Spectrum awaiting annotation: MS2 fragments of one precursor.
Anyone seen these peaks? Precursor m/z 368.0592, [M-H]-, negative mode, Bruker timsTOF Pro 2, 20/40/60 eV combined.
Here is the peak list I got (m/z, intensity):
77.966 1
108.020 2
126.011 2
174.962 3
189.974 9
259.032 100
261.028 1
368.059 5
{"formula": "C14H16ClN5O3S", "smiles": "O=C(Nc1cn[nH]c1)N1CCN(S(=O)(=O)c2ccccc2Cl)CC1"}
